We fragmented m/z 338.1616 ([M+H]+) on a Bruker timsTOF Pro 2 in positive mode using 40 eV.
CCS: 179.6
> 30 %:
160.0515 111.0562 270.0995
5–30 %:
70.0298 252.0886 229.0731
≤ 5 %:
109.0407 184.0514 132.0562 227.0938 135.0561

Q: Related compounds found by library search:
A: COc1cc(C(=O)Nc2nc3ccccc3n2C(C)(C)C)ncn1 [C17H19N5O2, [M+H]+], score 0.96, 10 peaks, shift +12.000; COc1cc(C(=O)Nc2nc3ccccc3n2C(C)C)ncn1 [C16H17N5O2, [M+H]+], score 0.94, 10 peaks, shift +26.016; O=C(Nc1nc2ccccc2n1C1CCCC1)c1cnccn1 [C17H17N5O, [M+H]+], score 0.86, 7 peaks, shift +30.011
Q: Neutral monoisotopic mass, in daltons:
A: 337.1539
Q: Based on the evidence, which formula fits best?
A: C18H19N5O2
Q: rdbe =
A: 12
Q: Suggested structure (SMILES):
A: n1cnc(OC)cc1C(=O)Nc1nc2ccccc2n1C1CCCC1
